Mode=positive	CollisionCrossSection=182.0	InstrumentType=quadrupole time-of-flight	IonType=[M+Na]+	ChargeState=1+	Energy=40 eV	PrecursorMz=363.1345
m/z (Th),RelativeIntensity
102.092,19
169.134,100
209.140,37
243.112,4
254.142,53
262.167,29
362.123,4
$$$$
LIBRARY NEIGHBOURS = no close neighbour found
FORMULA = C16H24N2O4S
SMILES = N1(C)CCN(C(=O)CCCOc2ccc(S(C)(=O)=O)cc2)CC1
